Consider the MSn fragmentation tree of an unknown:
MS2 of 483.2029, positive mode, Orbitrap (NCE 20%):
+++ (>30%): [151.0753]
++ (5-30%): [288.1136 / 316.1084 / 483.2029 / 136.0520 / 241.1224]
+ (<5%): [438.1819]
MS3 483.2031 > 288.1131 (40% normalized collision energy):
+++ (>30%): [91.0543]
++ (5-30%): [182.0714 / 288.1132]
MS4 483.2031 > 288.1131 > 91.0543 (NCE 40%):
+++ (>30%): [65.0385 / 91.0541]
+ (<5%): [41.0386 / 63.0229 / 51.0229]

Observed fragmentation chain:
C28H27N4O4+ -(C10H13NO3)-> C18H14N3O+ -(C11H7N3O)-> C7H7+
Ion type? [M+H]+
Formula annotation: C28H26N4O4
Structure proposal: COc1cccc(CNC(=O)Cn2c3ccccc3c3ncn(Cc4ccccc4)c(=O)c32)c1OC
